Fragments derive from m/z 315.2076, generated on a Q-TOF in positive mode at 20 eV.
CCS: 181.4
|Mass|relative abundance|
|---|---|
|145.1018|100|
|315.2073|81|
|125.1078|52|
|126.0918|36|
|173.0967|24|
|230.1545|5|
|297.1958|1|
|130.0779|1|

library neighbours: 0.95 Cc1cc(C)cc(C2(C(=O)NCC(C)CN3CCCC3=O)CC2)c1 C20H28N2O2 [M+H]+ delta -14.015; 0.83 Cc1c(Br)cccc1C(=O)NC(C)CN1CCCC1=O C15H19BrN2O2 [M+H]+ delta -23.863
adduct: [M+H]+
neutral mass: 314.1994
formula: C19H26N2O2
smiles: Cc1cc(C)cc(C2(C(=O)NC(C)CN3CCCC3=O)CC2)c1
